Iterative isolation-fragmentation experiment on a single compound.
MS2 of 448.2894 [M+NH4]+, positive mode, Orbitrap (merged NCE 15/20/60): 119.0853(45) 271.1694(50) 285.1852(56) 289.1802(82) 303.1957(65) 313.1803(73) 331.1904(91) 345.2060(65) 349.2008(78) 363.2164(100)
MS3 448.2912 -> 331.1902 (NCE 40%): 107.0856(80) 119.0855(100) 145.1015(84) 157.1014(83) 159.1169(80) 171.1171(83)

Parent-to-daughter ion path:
C22H42NO8+ -(C2H15NO4)-> C20H27O4+
Q: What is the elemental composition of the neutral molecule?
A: C22H38O8
Q: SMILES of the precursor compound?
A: O1C(OC)C(O)C(O)(CCC2(C)C(C)CCC3(C)C2CC(O)C(O)C32CO2)C1OC
